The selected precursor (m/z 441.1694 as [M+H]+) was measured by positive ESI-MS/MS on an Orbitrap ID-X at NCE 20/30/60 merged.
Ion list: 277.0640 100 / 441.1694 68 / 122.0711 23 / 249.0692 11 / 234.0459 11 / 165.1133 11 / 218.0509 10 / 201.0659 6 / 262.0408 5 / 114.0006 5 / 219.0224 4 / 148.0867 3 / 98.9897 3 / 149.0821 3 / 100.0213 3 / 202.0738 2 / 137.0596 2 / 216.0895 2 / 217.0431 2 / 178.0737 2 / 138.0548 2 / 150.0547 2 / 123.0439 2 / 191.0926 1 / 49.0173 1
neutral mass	440.1631
precursor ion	C21H25N6O3S+
fragments	277.0640 C13H13N2O3S+; 249.0692 C12H13N2O2S+; 122.0711 C6H8N3+
formula	C21H24N6O3S
rdbe	13
groups	amide, methoxy, aniline nitrogen, benzene ring, piperazine, thiazole, pyrimidine
smiles	COc1ccc(OC)c(Nc2nc(CC(=O)N3CCN(c4ncccn4)CC3)cs2)c1
